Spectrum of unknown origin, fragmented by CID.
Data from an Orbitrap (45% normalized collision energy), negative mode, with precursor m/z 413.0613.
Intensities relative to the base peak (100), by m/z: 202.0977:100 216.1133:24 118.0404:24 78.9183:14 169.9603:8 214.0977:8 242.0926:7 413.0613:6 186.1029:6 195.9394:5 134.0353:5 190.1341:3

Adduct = [M-H]-
Neutral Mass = 414.0691
Precursor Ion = C19H18BrN4O2-
Diagnostic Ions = 78.9183 = bromide
Formula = C19H19BrN4O2
Rdbe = 12
Groups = amide; benzene ring; pyridine; imidazole; aryl bromide
Smiles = O=C(Cn1c(=O)n(C2CCCC2)c2ncccc21)Nc1ccc(Br)cc1
Name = N-(4-BROMOPHENYL)-2-{3-CYCLOPENTYL-2-OXO-1H,2H,3H-IMIDAZO[4,5-B]PYRIDIN-1-YL}ACETAMIDE
